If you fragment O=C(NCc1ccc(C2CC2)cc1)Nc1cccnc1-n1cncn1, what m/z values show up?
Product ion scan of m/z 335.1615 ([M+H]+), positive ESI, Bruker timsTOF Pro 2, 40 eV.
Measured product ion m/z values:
+ (0-5%): 118.041 [C6H4N3+]	119.024 [C6H3N2O+]	134.036 [C6H4N3O+]. ++ (5-30%): 91.055 [C7H7+]	93.046 [C5H5N2+]	107.062	108.057 [C5H6N3+]	115.055 [C9H7+]	116.063 [C9H8+]	129.071 [C10H9+]	133.052	145.052 [C7H5N4+]. +++ (30-100%): 131.086 [C10H11+]	135.067	161.047	162.078 [C7H8N5+]	188.058 [C8H6N5O+].
CCS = 173.6
